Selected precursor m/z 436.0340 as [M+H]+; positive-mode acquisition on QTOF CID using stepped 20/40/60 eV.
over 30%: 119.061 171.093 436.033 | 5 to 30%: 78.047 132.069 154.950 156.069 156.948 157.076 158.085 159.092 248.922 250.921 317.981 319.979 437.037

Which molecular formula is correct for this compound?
C18H18BrN3O3S
PRECURSOR_FORMULA:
C18H19BrN3O3S+
Main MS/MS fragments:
248.922 C7H6BrO3S+, 171.093 C11H11N2+, 159.092 C10H11N2+, 158.085 C10H10N2+, 119.061 C7H7N2+
Give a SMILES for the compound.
COc1ccc(Br)cc1S(=O)(=O)N1CCCC1c1nc2ccccc2[nH]1
